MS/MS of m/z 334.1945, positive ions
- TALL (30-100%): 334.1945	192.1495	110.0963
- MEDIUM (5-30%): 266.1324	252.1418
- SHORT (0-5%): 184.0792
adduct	[M+H]+
neutral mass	333.1875
formula	C18H27N3OS
precursor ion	C18H28N3OS+
groups	amide; thioether; piperidine; pyrrolidine; pyrazole
smiles	Cc1cnn(C2CC3CCC(C2)N3C(=O)CSC2CCCC2)c1
instrument	Orbitrap ID-X
collision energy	NCE 20
